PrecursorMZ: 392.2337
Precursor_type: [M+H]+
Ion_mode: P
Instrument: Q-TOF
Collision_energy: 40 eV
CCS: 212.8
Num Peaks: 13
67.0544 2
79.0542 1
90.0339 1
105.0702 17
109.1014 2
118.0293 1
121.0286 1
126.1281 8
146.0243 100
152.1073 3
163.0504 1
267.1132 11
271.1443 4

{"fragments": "271.1443 C16H19N2O2+; 267.1132 C16H15N2O2+; 146.0243 C8H4NO2+; 126.1281 C8H16N+; 105.0702 C8H9+", "formula": "C24H29N3O2", "groups": "amide; urea; benzene ring; pyrrolidine", "smiles": "O=C(NCCc1ccccc1)c1ccc(NC(=O)N2CCC(C3CCC3)C2)cc1"}
